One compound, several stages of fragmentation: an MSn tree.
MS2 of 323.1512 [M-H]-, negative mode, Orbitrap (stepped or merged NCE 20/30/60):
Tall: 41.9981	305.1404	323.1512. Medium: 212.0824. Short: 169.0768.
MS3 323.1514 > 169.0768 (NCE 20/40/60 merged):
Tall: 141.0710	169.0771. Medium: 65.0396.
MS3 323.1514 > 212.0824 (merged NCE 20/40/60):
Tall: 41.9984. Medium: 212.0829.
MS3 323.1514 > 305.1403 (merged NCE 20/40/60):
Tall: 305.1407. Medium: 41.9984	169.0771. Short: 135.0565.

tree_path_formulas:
C18H19N4O2- -(C7H10N2O2)-> C11H9N2-
C18H19N4O2- -(C6H9NO)-> C12H10N3O-
C18H19N4O2- -(H2O)-> C18H17N4O-
Formula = C18H20N4O2
Smiles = c1cc(C(=O)NC2CCC(C(N)=O)C2)ccc1-c1ccc(C)nn1
